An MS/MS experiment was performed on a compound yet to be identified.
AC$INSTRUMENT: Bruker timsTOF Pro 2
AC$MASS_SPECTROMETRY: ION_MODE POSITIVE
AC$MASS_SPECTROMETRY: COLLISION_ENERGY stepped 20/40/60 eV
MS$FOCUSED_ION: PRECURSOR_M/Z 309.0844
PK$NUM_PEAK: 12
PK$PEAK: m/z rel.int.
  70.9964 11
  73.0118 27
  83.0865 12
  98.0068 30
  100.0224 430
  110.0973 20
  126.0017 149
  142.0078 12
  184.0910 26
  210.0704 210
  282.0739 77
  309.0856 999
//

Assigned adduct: [M+H]+. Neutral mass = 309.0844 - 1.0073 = 308.0771 Da.
Note: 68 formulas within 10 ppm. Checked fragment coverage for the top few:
C13H16N4OS2 +1.9 ppm, 100%
C10H17FN4O2S2 -1.9 ppm, 100%
C10H14F2N4O3S +5.4 ppm, 100%
Parsimony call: C13H16N4OS2 (+1.9 ppm, RDBE 8) beats C10H17FN4O2S2, which covers the fragments equally but needs more heteroatom kinds.
Identify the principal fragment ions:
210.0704 C9H12N3OS+, loss of C4H5NS
126.0017 C5H4NOS+, loss of C8H13N3S
100.0224 C4H6NS+, loss of C9H11N3OS
ID: n1nc(CC2CCCC2)sc1NC(=O)c1scnc1C  FORMULA: C13H16N4OS2
